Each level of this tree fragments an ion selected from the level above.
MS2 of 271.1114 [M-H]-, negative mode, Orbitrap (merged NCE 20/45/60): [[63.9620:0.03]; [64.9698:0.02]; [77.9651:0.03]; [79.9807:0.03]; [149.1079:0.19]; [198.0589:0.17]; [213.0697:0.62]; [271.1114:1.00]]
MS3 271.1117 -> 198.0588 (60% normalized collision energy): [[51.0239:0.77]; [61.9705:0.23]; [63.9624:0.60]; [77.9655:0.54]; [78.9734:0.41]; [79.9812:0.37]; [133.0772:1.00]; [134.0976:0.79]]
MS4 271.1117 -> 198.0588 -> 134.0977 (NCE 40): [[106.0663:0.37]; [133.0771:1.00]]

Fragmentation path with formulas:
C12H19N2O3S- -(C3H7NO)-> C9H12NO2S- -(O2S)-> C9H12N-
Candidate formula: C12H20N2O3S. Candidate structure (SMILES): CC(O)CNS(=O)(=O)c1ccc(C(C)(C)C)nc1.
